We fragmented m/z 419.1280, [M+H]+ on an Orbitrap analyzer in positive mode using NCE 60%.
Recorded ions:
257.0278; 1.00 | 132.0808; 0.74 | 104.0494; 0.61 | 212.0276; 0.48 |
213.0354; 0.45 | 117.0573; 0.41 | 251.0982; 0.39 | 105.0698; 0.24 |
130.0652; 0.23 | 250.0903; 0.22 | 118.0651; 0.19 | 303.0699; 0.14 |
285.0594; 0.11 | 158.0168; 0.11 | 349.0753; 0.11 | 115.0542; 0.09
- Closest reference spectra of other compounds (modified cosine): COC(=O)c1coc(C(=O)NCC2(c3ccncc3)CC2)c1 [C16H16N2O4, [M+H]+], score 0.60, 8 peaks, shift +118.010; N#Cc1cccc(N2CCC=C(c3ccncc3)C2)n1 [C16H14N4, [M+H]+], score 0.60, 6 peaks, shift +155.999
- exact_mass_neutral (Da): 418.1208
- Formula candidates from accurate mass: C20H20ClFN4O3 (-0.2 ppm), C14H28Cl2N4O4S (-0.3 ppm), C16H25ClF2O8 (+0.3 ppm); 108 CHNOPSFCl formulas within 5 ppm
- What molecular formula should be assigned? C20H20ClFN4O3
- what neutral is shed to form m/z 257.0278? C6H14N2O3
- In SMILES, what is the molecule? CNC(=O)CNC(=O)c1cccc(NC2CCN(c3ccc(Cl)c(F)c3)C2=O)c1
